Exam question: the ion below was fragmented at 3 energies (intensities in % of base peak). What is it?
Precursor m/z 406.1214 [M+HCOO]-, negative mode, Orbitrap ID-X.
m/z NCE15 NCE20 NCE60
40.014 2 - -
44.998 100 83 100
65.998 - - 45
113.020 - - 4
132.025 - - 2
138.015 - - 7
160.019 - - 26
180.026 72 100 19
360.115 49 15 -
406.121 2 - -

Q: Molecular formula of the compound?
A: C18H17F2N3O3
Q: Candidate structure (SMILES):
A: C(Cc1c(C)noc1C)C(=O)NCc1cc(-c2ccc(F)cc2F)on1
